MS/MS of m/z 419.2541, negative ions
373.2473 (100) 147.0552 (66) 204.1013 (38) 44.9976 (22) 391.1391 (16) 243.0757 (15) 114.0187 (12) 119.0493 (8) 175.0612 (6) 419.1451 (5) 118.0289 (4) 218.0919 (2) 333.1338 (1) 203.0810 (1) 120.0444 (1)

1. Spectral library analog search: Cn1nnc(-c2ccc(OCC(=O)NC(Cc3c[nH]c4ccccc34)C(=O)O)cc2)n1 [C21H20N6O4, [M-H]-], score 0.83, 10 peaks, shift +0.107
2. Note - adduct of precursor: [M+HCOO]-
3. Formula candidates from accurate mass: C17H35ClN6O (-0.5 ppm), C22H37ClF2 (+1.9 ppm), C22H34N2O3 (-2.8 ppm); 11 CHNOPSFCl formulas within 5 ppm
4. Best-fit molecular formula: C22H34N2O3
5. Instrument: Orbitrap ID-X
6. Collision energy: 20% (normalized)
